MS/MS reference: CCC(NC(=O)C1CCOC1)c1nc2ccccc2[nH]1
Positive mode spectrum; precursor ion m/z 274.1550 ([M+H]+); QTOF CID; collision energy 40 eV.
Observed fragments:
{{92.0499, 5} "C6H6N+"|{119.0610, 7} "C7H7N2+"|{131.0610, 7} "C8H7N2+"|{159.0922, 100} "C10H11N2+"}
